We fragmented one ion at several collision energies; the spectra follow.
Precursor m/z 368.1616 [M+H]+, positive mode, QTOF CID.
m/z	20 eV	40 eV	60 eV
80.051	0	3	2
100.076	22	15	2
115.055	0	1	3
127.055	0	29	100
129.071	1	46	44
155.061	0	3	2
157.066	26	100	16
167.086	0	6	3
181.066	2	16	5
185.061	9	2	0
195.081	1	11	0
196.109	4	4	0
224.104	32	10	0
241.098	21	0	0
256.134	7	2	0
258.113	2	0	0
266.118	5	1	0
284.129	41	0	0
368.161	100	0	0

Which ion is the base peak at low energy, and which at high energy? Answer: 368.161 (C20H22N3O4+) and 127.055 (C10H7+), respectively.
1. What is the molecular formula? C20H21N3O4
2. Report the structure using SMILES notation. COC1CC(c2nnc(C)o2)N(C(=O)COc2ccc3ccccc3c2)C1
